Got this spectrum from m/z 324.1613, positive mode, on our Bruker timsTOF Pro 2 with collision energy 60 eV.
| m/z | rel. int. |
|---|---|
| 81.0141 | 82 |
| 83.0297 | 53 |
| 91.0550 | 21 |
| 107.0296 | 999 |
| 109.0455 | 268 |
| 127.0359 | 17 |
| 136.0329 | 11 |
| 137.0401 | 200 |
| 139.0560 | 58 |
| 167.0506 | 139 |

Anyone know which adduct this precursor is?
[M+H]+
State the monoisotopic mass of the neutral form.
323.1533
Which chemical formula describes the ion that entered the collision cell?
C17H23FNO4+
Product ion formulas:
167.0506 C9H8FO2+, 139.0560 C8H8FO+, 137.0401 C8H6FO+, 109.0455 C7H6F+, 107.0296 C7H4F+
Composition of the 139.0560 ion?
C8H8FO+
How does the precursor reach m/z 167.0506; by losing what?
C8H15NO2
Diagnostic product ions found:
109.0455 = fluorobenzyl
Determine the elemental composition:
C17H22FNO4
From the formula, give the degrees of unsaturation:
7
What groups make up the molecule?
carboxylic acid; amide; methoxy; benzene ring; piperidine; aryl fluoride
2D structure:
c1cc(F)c(COC)cc1C(=O)N1CCCC(CCC(=O)O)C1
